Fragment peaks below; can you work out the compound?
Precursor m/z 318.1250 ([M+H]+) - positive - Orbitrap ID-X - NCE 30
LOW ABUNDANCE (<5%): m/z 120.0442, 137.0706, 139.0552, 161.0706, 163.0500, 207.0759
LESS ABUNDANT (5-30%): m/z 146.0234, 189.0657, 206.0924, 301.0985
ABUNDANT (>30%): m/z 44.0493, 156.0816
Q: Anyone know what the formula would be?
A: C16H16FN3O3
Q: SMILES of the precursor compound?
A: NC(=O)c1cccc(NC(=O)NCCOc2ccc(F)cc2)c1
